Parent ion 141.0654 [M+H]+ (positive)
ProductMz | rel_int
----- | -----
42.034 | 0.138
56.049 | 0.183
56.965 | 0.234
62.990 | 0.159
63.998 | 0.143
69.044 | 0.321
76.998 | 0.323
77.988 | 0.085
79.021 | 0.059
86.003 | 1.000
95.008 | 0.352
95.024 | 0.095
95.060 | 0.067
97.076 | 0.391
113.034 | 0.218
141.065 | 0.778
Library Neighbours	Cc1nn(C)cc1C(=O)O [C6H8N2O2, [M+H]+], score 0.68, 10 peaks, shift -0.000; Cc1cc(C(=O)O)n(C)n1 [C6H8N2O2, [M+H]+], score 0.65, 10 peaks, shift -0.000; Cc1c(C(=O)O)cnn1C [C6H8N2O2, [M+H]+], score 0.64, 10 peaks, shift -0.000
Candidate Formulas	C6H8N2O2 (-3.2 ppm)
Formula	C6H8N2O2
Fragments	113.034 C4H5N2O2+, 97.076 C5H9N2+, 69.044 C3H5N2+
Groups	carboxylic acid, pyrazole
Smiles	CCn1cc(C(=O)O)cn1
Instrument	Orbitrap ID-X
Collision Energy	stepped or merged NCE 20/30/60
